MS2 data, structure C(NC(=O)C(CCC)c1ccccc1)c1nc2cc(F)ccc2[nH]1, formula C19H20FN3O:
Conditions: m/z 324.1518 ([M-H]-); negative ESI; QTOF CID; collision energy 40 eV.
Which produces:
strong (>30%): 164.063 [C8H7FN3-]
medium (5-30%): 135.035 [C7H4FN2-] 148.046 [C8H5FN2-]
